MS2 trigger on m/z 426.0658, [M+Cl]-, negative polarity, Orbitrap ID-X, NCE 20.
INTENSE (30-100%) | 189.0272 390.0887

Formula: C19H16F3N3OS
Smiles: Cc1sc(CCNC(=O)c2ccc(C(F)(F)F)nc2)nc1-c1ccccc1
